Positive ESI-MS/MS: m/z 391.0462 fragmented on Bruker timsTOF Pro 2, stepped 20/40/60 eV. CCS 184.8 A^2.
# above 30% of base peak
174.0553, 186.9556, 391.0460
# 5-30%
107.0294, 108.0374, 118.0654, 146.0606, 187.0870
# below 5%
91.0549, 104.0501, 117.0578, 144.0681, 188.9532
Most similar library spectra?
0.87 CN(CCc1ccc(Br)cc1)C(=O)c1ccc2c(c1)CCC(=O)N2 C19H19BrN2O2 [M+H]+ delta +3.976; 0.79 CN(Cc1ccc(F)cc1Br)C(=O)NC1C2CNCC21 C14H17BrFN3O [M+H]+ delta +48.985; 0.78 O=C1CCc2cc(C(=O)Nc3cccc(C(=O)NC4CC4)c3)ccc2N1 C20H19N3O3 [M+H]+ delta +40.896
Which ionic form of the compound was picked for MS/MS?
[M+H]+
Monoisotopic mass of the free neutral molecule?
390.0379
What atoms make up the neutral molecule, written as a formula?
C18H16BrFN2O2
Top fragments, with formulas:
187.0870 C11H11N2O+, 186.9556 C7H5BrF+, 174.0553 C10H8NO2+, 146.0606 C9H8NO+, 118.0654 C8H8N+, 117.0578 C8H7N+, 108.0374 C7H5F+, 107.0294 C7H4F+
Predicted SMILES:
CN(Cc1cc(Br)ccc1F)C(=O)c1ccc2c(c1)CCC(=O)N2
